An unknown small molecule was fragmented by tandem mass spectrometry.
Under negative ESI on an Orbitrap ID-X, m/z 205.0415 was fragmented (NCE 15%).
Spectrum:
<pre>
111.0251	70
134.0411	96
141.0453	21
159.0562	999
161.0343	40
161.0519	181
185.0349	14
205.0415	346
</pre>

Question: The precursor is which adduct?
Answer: [M-H]-
Question: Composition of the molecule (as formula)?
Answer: C10H7FN2O2
Question: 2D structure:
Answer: O=C(O)c1ccc(-n2cccn2)c(F)c1
